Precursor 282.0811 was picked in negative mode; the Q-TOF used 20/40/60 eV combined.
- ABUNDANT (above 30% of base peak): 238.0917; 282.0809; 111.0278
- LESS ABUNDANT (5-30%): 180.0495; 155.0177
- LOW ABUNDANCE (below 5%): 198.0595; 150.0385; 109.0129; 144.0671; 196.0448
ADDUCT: [M-H]-
FORMULA: C13H17NO4S
PRECURSOR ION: C13H16NO4S-
SMILES: c1(C)sc(C)cc1C(=O)N1CCOCC1CC(=O)O
